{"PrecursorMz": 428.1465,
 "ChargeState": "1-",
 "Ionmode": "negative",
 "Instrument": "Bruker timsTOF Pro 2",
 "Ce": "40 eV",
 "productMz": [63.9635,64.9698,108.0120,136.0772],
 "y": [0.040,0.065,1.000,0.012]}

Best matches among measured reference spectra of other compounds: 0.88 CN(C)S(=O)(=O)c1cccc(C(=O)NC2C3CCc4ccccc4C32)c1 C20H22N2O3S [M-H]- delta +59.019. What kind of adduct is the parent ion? [M+HCOO]-. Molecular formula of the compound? C15H24F3N3O3S. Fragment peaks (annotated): 108.0120 C2H6NO2S-; 64.9698 HO2S-; 63.9635 O2S-. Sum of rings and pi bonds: 4. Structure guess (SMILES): CN(C)S(=O)(=O)C1CN(C(=O)NCC2=CCCCC2)CC1C(F)(F)F.
